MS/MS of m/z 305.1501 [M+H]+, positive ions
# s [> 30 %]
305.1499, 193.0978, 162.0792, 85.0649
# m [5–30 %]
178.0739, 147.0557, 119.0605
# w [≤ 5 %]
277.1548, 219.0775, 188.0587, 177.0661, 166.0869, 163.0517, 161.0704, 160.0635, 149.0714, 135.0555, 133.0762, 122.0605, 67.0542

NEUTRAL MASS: 304.1423
CANDIDATE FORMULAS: C16H20N2O4 (+1.7 ppm), C13H24ClF3O2 (+3.7 ppm), C10H21N6O3P (+5.1 ppm); 29 CHNOPSFCl formulas within 10 ppm
FORMULA: C16H20N2O4
GROUPS: methoxy; benzene ring
SMILES: COc1ccc(Cc2noc(C3OCCC3C)n2)cc1OC
INSTRUMENT: Bruker timsTOF Pro 2
COLLISION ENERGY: stepped 20/40/60 eV
CCS: 174.9
